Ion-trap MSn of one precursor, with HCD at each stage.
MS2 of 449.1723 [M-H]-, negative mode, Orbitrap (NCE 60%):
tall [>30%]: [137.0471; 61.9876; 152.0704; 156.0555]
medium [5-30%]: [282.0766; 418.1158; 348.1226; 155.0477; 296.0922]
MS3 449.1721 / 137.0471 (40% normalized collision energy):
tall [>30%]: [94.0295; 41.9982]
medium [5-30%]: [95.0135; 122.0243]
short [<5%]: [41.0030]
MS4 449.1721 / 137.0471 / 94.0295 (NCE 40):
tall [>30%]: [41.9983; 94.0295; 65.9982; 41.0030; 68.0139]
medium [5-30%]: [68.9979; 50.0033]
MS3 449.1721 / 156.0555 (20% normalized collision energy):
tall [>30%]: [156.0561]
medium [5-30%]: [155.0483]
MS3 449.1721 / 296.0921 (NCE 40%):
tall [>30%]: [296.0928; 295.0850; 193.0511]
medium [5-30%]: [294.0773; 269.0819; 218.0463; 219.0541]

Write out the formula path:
C26H21N6O2-, minus C8H11NO2 gives C18H10N5-
Question: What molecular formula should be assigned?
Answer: C26H22N6O2
Question: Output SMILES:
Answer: c1c(OC)cc(OC)cc1-n1c(N)c(-c2nc3ccccc3n2C)c2nc3ccccc3nc21
